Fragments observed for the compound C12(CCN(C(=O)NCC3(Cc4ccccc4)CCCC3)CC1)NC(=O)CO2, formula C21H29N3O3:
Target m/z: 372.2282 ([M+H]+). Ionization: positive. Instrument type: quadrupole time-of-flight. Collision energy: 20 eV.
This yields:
82.0653 115 C5H8N+
128.0712 184 C6H10NO2+
140.0709 161 C7H10NO2+
157.0976 908 C7H13N2O2+
183.0772 73 C8H11N2O3+
233.1650 251 C14H21N2O+
245.1645 235 C15H21N2O+
372.2285 999 C21H30N3O3+
Collision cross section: 192.8
